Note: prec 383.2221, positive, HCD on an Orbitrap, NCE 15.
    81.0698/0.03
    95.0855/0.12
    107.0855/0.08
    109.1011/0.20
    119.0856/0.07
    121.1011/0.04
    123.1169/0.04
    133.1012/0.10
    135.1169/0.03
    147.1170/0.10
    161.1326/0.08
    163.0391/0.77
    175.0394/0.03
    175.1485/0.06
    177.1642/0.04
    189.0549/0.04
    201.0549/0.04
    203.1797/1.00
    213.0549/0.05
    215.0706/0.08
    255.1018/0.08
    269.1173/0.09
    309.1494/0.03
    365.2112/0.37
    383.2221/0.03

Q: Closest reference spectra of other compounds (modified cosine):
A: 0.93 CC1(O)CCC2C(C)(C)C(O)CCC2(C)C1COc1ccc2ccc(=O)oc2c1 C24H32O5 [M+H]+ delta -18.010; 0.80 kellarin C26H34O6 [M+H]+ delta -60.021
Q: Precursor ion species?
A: [M+H]+
Q: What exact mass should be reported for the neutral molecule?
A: 382.2144
Q: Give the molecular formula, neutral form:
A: C24H30O4
Q: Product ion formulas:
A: 365.2112 C24H29O3+, 203.1797 C15H23+, 163.0391 C9H7O3+
Q: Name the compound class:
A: Phenylpropanoids and polyketides > Coumarins and derivatives
Q: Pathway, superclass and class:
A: Shikimates and Phenylpropanoids; Coumarins
Q: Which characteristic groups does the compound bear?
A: alcohol; benzene ring
Q: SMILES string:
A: C1CC(=C)C(COc2ccc3ccc(=O)oc3c2)C2(C)CCC(O)C(C)(C)C12
Q: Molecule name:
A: Gummosin
Q: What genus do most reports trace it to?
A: Ferula
